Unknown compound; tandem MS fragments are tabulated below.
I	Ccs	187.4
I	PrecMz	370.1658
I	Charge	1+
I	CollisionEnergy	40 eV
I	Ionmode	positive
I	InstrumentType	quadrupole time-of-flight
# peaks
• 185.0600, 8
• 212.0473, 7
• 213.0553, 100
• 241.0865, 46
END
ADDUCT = [M+H]+
FRAGMENTS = 241.0865 C15H13O3+; 213.0553 C13H9O3+; 185.0600 C12H9O2+
FORMULA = C21H23NO5
GROUPS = carboxylic acid; amide; benzene ring; piperidine
SMILES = CCOc1ccccc1Oc1ccccc1C(=O)N1CCC(C(=O)O)CC1
